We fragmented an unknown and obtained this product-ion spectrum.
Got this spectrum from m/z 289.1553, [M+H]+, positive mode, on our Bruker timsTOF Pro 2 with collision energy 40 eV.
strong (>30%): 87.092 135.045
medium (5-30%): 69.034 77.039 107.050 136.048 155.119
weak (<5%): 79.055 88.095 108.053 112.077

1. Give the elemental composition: C16H20N2O3
2. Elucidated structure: Cc1ccc(O)c(C(=O)N2CCN(C(=O)C3CC3)CC2)c1
